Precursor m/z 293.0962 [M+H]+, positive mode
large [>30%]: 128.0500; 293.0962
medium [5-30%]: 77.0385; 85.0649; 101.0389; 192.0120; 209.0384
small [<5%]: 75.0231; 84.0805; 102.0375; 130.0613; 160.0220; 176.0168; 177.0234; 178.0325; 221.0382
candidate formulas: C14H16N2O3S (+2.6 ppm), C13H21ClO3S (-3.7 ppm), C6H12F4N6O3 (-6.1 ppm), C7H16F3N4O3P (-7.8 ppm); 46 CHNOPSFCl formulas within 10 ppm
formula: C14H16N2O3S
diagnostic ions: 77.0385 = phenyl
rdbe: 8
groups: sulfonamide, benzene ring, pyridine
smiles: O=S(=O)(NCC1CCCO1)c1cccc2cccnc12
instrument: Bruker timsTOF Pro 2
collision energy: 20/40/60 eV combined
ccs: 159.5
